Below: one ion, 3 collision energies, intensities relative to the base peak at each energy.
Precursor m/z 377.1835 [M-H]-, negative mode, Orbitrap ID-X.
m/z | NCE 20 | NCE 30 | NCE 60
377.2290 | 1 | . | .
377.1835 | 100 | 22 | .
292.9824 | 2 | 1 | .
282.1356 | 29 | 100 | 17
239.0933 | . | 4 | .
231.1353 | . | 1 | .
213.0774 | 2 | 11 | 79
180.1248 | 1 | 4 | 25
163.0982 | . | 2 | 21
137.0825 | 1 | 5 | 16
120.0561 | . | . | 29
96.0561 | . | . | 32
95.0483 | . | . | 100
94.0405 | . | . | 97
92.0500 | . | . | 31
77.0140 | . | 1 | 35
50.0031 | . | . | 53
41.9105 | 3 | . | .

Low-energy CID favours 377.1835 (C19H21N8O-), whereas high-energy CID favours 95.0483 (C4H5N3-).
For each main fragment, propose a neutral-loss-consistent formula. 282.1356 C15H16N5O-; 213.0774 C11H9N4O-; 180.1248 C8H14N5-; 163.0982 C8H11N4-; 137.0825 C6H9N4-; 120.0561 C6H6N3-; 96.0561 C4H6N3-; 95.0483 C4H5N3-
Elemental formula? C19H22N8O
Can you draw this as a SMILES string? Cc1nc(CN2CCN(c3ccc(C(=O)Nc4ccccc4)nn3)CC2)n[nH]1
